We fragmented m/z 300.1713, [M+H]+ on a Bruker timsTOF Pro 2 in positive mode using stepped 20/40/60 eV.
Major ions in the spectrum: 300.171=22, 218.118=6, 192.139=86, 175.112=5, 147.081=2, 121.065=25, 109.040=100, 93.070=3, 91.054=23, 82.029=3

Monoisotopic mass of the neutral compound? 299.1634
Top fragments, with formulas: 218.118 C13H16NO2+, 192.139 C12H18NO+, 175.112 C12H15O+, 121.065 C8H9O+, 109.040 C5H5N2O+, 91.054 C7H7+
Determine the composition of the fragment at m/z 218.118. C13H16NO2+
Telltale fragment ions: 91.054 = benzyl/tropylium
Top-ranked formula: C17H21N3O2
How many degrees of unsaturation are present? 9
Which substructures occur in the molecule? amide, methoxy, benzene ring, pyrrolidine, pyrazole
SMILES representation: COc1ccccc1CC1CCCN1C(=O)c1cn[nH]c1C
